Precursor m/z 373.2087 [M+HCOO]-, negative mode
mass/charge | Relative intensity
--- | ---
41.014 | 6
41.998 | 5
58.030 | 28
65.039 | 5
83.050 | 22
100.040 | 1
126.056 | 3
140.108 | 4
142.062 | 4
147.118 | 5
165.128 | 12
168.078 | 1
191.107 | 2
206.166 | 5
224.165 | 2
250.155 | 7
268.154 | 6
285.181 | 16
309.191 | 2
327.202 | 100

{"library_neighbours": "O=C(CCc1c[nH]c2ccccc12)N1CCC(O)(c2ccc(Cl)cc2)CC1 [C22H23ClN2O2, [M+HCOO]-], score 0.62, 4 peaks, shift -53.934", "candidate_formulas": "C15H28N4O4 (-1.7 ppm), C16H29FN4S (+2.4 ppm), C15H31ClF2N2O (+3.7 ppm); 7 CHNOPSFCl formulas within 5 ppm", "formula": "C15H28N4O4", "fragments": "327.202 C15H27N4O4-, 83.050 C5H7O-, 58.030 C2H4NO-", "class": "Carboxylic acids and derivatives / Amino acids, peptides, and analogues", "groups": "carboxylic acid, amide, alcohol, guanidine", "smiles": "NC(N)=NC1CC(C(=O)O)C(O)C1C(NC(C)=O)C(CC)CC", "name": "Peramivir", "instrument": "Orbitrap ID-X, MSn scans merged into one pseudo-MS2", "collision_energy": "merged NCE 15/20/40/60"}
